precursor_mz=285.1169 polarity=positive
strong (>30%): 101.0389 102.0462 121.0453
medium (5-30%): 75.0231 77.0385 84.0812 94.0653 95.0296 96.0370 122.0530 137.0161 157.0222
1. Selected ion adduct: [M+H]+
2. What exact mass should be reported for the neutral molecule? 284.1092
3. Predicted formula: C14H18ClFN2O
4. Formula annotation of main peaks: 122.0530 C8H7F+; 121.0453 C8H6F+; 102.0462 C8H6+; 101.0389 C8H5+; 84.0812 C5H10N+
5. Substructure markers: 84.0812 = tetrahydropyridinium (piperidine type); 77.0385 = phenyl
6. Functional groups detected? amide, secondary amine, benzene ring, piperidine, aryl fluoride, aryl chloride
7. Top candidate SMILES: CC(NC(=O)C1CCNCC1)c1ccc(Cl)c(F)c1
8. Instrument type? Bruker timsTOF Pro 2
9. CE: 60 eV
10. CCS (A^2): 171.1
